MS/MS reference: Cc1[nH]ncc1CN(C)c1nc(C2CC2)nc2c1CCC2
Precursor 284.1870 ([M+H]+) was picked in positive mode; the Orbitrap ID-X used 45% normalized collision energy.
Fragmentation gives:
(190.1338 m/z, 100) (C11H16N3+); (123.0915 m/z, 5); (95.0602 m/z, 39) (C5H7N2+)
